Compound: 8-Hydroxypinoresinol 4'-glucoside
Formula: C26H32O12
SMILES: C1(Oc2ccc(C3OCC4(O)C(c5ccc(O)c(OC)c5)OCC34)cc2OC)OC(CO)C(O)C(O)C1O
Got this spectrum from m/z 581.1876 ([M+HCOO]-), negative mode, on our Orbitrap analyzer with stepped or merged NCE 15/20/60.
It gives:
134.0375 4 C8H6O2-
148.0168 9 C8H4O3-
150.0323 4 C8H6O3-
153.0558 11 C8H9O3-
162.0325 4 C9H6O3-
163.0401 37 C9H7O3-
164.0480 5 C9H8O3-
181.0504 5 C9H9O4-
193.0499 11 C10H9O4-
211.0604 12 C10H11O5-
269.0810 17
270.0889 5
284.1042 4
343.1160 6
373.1264 100
535.1801 4 C26H31O12-
